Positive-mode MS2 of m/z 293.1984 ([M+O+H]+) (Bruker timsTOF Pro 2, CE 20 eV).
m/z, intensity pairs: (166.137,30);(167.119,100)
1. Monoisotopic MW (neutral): 276.1950
2. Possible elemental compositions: C12H25FN4O2 (+0.2 ppm), C15H24N4O (+4.3 ppm), C15H32S2 (+6.0 ppm), C8H21FN10 (+9.9 ppm); 8 CHNOPSFCl formulas within 10 ppm
3. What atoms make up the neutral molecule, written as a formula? C15H24N4O
4. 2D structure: Cc1ncc(C(=O)NC(C)CN2CCCCC2)c(C)n1
